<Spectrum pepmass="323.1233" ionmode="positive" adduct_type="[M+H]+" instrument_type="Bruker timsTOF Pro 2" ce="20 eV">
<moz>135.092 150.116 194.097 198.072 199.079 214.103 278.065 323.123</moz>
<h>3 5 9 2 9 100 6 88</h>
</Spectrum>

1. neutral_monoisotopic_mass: 322.1151
2. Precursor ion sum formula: C16H20FN2O2S+
3. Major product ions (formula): 278.065 C14H13FNO2S+; 150.116 C9H14N2+
4. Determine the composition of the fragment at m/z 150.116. C9H14N2+
5. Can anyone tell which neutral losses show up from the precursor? C2H7N (dimethylamine or ethylamine) to 278.065
6. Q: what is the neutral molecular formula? C16H19FN2O2S
7. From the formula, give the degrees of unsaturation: 8
8. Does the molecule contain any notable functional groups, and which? tertiary amine, aniline nitrogen, sulfonamide, benzene ring, aryl fluoride
9. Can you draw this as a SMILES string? Cc1ccc(S(=O)(=O)Nc2ccccc2CN(C)C)c(F)c1
10. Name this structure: N-{2-[(dimethylamino)methyl]phenyl}-2-fluoro-4-methylbenzene-1-sulfonamide
